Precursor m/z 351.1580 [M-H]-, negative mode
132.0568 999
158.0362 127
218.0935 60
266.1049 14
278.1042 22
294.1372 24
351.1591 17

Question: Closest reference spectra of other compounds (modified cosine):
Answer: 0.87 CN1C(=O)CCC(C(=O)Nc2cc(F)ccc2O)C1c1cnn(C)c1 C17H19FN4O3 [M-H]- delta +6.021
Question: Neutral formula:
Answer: C18H20N6O2
Question: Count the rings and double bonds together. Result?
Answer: 12
Question: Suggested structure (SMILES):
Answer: CN1C(=O)CCC(C(=O)Nc2nc3ccccc3[nH]2)C1c1ccnn1C
Question: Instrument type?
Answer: Bruker timsTOF Pro 2
Question: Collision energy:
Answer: 40 eV
Question: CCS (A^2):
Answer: 187.4
